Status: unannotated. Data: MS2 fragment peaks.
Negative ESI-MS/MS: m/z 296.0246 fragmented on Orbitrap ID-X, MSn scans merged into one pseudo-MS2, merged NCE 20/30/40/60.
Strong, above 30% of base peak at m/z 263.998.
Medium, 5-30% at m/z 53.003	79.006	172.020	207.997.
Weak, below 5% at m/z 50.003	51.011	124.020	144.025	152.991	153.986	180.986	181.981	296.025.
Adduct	[M-H]-
Formula	C12H9ClFN3O3
Smiles	COC(=O)c1[nH]ncc1NC(=O)c1ccc(F)c(Cl)c1
